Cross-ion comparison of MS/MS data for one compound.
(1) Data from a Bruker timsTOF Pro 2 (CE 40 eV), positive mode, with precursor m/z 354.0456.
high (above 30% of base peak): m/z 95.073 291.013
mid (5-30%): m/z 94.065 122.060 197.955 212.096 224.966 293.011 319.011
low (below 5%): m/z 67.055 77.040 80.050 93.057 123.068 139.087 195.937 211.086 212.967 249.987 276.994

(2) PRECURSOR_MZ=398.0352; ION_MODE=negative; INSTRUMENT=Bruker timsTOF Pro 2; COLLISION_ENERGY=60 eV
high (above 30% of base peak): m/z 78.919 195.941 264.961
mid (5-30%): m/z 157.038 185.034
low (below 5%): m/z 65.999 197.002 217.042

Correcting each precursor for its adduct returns 353.0383 from 354.0456 as [M+H]+, 353.0370 from 398.0352 as [M+HCOO]-.
Elemental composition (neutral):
C14H16BrN3O3
Major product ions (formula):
from the [M+HCOO]- precursor, 264.961 C10H6BrN2O2-; 195.941 C7H3BrNO-; 78.919 Br-; 65.999 C3NO-
Canonical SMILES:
NC(=O)CC1(O)CCCN(c2noc3ccc(Br)cc23)C1
